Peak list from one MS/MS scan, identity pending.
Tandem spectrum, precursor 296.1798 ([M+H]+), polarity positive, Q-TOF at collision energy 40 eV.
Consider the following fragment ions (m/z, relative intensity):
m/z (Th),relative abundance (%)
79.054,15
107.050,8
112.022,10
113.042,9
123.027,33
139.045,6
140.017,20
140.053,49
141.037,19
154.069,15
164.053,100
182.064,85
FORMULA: C15H25N3OS
NAME: methyl({1-[2-methyl-4-(2-methylpropyl)-1,3-thiazole-5-carbonyl]pyrrolidin-3-yl}methyl)amine
SMILES: CNCC1CCN(C(=O)c2sc(C)nc2CC(C)C)C1
